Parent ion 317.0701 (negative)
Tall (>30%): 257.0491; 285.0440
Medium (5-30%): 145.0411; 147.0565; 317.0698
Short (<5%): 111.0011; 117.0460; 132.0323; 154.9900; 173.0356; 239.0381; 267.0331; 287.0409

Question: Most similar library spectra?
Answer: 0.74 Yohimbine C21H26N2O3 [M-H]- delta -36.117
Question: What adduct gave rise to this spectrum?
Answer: [M-H]-
Question: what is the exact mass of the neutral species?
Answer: 318.0771
Question: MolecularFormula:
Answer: C16H15ClN2O3
Question: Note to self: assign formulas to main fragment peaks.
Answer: 285.0440 C15H10ClN2O2-; 267.0331 C15H8ClN2O-; 257.0491 C14H10ClN2O-; 147.0565 C8H7N2O-; 145.0411 C8H5N2O-
Question: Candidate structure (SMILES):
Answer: COC(=O)CNc1ccccc1NC(=O)c1ccc(Cl)cc1
Question: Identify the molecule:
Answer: methyl 2-{[2-(4-chlorobenzamido)phenyl]amino}acetate
Question: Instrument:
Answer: Bruker timsTOF Pro 2
Question: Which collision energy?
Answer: 20 eV
Question: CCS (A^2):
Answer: 174.6
